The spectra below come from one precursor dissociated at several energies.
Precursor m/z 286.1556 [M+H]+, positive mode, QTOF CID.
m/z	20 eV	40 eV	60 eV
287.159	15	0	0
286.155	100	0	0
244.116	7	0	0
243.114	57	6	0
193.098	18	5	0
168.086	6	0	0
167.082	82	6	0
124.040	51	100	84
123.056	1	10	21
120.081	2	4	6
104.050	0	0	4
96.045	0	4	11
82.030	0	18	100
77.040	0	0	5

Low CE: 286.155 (C16H20N3O2+) most intense. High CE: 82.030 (C4H4NO+) most intense.
{"formula": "C16H19N3O2", "name": "1-(2,5-dimethyl-1,3-oxazole-4-carbonyl)-4-phenylpiperazine", "smiles": "Cc1nc(C(=O)N2CCN(c3ccccc3)CC2)c(C)o1"}
